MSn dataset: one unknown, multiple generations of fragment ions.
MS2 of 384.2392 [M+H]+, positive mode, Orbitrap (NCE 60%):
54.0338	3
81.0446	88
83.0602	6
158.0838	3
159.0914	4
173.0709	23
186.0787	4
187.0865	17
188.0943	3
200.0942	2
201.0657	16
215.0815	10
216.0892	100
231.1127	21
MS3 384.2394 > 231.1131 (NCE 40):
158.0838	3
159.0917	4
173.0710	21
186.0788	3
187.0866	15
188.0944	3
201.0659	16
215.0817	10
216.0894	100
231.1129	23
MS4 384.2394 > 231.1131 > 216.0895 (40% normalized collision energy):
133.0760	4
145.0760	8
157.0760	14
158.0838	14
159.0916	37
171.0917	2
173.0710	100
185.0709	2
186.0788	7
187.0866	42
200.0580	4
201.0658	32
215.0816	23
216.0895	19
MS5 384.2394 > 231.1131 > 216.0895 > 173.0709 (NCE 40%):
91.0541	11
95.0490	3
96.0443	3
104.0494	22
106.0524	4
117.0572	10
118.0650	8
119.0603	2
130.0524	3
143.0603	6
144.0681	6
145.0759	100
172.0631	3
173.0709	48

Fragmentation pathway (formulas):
C21H30N5O2+ -(C8H15N3)-> C13H15N2O2+ -(CH3)-> C12H12N2O2+ -(C2H3O)-> C10H9N2O+
Identify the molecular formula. C21H29N5O2
Output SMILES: COc1cc(OC)cc(C(NCc2cnn(C(C)(C)C)c2)c2nccn2C)c1
